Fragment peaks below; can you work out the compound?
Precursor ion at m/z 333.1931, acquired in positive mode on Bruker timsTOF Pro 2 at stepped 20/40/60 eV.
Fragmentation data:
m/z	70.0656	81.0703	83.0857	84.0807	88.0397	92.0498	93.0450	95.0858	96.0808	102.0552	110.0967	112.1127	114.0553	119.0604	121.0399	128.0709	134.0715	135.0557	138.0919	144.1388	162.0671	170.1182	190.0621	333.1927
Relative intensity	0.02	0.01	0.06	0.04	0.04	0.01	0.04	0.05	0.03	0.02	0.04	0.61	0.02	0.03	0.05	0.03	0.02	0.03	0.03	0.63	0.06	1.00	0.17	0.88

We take [M+H]+, so the intact neutral weighs 333.1931 - 1.0073 = 332.1858 Da.
Filtering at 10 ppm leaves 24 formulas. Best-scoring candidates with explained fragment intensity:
C14H25FN4O4 -0.5 ppm, 88%
C17H24N4O3 +3.0 ppm, 98%
C11H25N8O2P +6.1 ppm, 100%
C10H21FN10O2 +7.6 ppm, 92%
Rather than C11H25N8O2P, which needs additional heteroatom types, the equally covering C17H24N4O3 is selected (+3.0 ppm, RDBE 8).
Fragment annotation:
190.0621 C9H8N3O2+, loss of C8H17NO
170.1182 C9H16NO2+, loss of C8H9N3O
162.0671 C8H8N3O+, loss of C9H17NO2
144.1388 C8H18NO+, loss of C9H7N3O2
112.1127 C7H14N+, loss of C10H11N3O3
110.0967 C7H12N+, loss of C10H13N3O3
95.0858 C7H11+, loss of C10H14N4O3
84.0807 C5H10N+, loss of C12H15N3O3; tetrahydropyridinium (piperidine type)
83.0857 C6H11+, loss of C11H14N4O3
Record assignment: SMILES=COCC1(C)CCN(C(=O)Nc2cn(C)nc2-c2ccco2)CC1; formula=C17H24N4O3
